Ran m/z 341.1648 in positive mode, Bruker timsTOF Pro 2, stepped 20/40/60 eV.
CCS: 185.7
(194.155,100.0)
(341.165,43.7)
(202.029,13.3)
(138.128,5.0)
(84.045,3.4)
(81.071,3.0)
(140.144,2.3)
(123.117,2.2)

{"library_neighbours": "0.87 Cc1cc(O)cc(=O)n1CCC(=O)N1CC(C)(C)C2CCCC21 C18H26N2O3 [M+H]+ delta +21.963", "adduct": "[M+H]+", "formula": "C15H24N4O3S", "name": "rac-1-{3-[(3aR,6aR)-3,3-dimethyl-octahydrocyclopenta[b]pyrrol-1-yl]-3-oxopropyl}-1H-pyrazole-4-sulfonamide", "smiles": "CC1(C)CN(C(=O)CCn2cc(S(N)(=O)=O)cn2)C2CCCC21"}
